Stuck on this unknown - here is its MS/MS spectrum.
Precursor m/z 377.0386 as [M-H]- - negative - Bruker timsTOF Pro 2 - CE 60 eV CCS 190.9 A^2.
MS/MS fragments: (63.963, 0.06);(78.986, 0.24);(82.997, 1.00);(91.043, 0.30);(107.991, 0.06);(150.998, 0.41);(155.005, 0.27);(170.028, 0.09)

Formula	C15H14N4O4S2
Name	1-(3-methanesulfonylphenyl)-3-{[5-(thiophen-2-yl)-1,2,4-oxadiazol-3-yl]methyl}urea
Smiles	CS(=O)(=O)c1cccc(NC(=O)NCc2noc(-c3cccs3)n2)c1
